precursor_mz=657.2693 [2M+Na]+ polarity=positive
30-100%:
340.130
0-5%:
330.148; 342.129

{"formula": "C13H23N3O4S", "instrument": "Bruker timsTOF Pro 2", "collision_energy": "40 eV", "ccs": "252.8"}
